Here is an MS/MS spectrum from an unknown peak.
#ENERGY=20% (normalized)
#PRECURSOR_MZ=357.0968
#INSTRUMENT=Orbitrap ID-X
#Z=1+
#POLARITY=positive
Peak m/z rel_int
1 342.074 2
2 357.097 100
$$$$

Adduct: [M+H]+
Formula: C19H16O7
Smiles: COc1ccc(-c2oc3cc4c(c(OC)c3c(=O)c2OC)OCO4)cc1
